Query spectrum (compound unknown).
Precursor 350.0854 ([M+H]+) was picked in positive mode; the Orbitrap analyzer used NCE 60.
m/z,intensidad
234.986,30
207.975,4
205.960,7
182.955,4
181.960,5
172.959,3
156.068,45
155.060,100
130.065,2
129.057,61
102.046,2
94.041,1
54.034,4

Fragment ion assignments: 234.986 C10H8BrN2+, 205.960 C9H5BrN+, 156.068 C10H8N2+, 155.060 C10H7N2+, 54.034 C3H4N+
Interpret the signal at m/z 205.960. C9H5BrN+
What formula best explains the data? C16H20BrN3O
SMILES: CCC1CN(Cc2cnn(-c3ccc(Br)cc3)c2)CC1O
